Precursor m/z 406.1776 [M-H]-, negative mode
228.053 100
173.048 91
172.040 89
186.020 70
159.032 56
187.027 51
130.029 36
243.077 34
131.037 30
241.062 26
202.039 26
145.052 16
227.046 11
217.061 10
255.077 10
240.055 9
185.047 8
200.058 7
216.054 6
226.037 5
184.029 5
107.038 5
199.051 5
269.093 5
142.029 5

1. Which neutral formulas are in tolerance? C23H25N3O4 (+0.9 ppm), C10H24F3N9O5 (-0.9 ppm), C13H28F3N5O4S (+8.5 ppm); 105 CHNOPSFCl formulas within 10 ppm
2. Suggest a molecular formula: C23H25N3O4
3. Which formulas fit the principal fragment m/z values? 243.077 C13H11N2O3-, 241.062 C13H9N2O3-, 187.027 C10H5NO3-, 186.020 C10H4NO3-, 173.048 C10H7NO2-, 172.040 C10H6NO2-, 159.032 C9H5NO2-, 130.029 C8H4NO-
4. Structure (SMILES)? CCOc1ccccc1N1CCN(C(=O)c2cnc3cc(OC)ccc3c2O)CC1
5. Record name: 3-[4-(2-ethoxyphenyl)piperazine-1-carbonyl]-7-methoxyquinolin-4-ol
6. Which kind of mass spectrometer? Bruker timsTOF Pro 2
7. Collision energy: 60 eV
8. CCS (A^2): 208.6
